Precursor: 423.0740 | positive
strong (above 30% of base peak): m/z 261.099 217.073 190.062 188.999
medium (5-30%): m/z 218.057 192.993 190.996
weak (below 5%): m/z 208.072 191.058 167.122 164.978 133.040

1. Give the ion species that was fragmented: [M+H]+
2. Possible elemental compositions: C17H16Cl2N6O3 (+1.5 ppm), C15H17ClF6N2OS (+3.1 ppm), C20H11F5N2O3 (-5.4 ppm), C13H16F2N6O4S2 (+5.9 ppm), C17H13ClF2N6O3 (-9.1 ppm); 296 CHNOPSFCl formulas within 10 ppm
3. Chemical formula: C17H16Cl2N6O3
4. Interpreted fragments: 261.099 C12H13N4O3+; 190.062 C9H8N3O2+; 188.999 C7H7Cl2N2+
5. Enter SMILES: Cn1c(=O)c2ccc(C(=O)NCCNc3ncc(Cl)cc3Cl)nc2n(C)c1=O
6. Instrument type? Bruker timsTOF Pro 2
7. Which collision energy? 40 eV
8. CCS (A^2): 202.0
